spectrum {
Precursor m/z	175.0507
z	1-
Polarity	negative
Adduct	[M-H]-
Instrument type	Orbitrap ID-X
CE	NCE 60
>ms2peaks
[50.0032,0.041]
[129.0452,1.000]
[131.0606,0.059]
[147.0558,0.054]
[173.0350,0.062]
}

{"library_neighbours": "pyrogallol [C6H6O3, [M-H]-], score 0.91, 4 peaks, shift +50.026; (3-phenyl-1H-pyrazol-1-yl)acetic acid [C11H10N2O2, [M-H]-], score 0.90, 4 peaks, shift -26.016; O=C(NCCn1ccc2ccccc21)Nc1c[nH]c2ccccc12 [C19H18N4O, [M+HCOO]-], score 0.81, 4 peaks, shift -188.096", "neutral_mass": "176.0586", "formula": "C9H8N2O2", "fragments": "147.0558 C8H7N2O-; 131.0606 C8H7N2-; 129.0452 C8H5N2-", "groups": "carboxylic acid; pyridine", "smiles": "O=C(O)Cc1c[nH]c2cnccc12"}
